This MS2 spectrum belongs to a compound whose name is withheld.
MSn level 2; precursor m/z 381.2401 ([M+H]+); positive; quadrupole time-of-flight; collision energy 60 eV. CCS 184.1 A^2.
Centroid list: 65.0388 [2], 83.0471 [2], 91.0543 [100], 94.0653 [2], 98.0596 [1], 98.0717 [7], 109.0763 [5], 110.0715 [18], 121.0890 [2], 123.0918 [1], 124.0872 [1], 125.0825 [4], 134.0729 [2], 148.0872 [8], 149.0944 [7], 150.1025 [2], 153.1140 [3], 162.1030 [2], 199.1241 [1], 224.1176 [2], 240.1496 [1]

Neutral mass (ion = [M+H]+): 381.2401 - 1.0073 = 380.2328 Da.
39 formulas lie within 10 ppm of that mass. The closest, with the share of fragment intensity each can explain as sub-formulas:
C21H28N6O +1.0 ppm, 100%
C18H29FN6O2 -2.0 ppm, 98%
C19H33N4O2P -3.4 ppm, 98%
C20H33ClN4O -3.9 ppm, 98%
C18H32N6OS -7.9 ppm, 98%
On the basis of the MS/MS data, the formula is C21H28N6O (+1.0 ppm; 11 rings and double bonds).
Consistent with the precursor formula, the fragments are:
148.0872 C8H10N3+, loss of C13H19N3O
110.0715 C5H8N3+, loss of C16H21N3O
109.0763 C6H9N2+, loss of C15H20N4O
98.0717 C4H8N3+, loss of C17H21N3O
91.0543 C7H7+, loss of C14H22N6O; benzyl/tropylium
Answer: C21H28N6O, CCc1nc(CN2CCOCC2c2c(C)nn(Cc3ccccc3)c2C)n[nH]1
